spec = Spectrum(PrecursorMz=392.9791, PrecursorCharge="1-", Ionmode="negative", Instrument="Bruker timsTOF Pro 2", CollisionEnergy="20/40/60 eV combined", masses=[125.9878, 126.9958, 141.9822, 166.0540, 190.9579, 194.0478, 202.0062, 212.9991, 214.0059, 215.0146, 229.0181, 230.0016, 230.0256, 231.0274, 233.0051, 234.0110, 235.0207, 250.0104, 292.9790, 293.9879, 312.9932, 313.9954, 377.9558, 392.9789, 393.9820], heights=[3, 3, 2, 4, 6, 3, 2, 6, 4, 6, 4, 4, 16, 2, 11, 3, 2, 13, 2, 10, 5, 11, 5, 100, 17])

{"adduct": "[M-H]-", "neutral_mass": "393.9860", "formula": "C13H12ClFN2O5S2", "neutral_losses": "CH3 (a methyl radical) to 377.9558", "smiles": "COc1ccc(S(=O)(=O)Nc2ccc(S(N)(=O)=O)cc2F)cc1Cl"}
